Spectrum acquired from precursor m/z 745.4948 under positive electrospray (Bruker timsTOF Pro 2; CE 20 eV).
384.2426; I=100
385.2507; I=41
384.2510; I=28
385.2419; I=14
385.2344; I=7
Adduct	[2M+Na]+
Formula	C21H32FN3O
